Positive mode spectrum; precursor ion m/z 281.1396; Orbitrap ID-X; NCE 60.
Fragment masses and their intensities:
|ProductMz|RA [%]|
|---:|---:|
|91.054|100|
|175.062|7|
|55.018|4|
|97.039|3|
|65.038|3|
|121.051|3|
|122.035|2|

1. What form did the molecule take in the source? [M+H]+
2. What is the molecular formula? C16H16N4O
3. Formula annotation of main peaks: 175.062 C8H7N4O+; 91.054 C7H7+
4. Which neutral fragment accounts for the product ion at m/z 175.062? C8H10
5. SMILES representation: c1(-c2ncccn2)noc(C(CC)Cc2ccccc2)n1
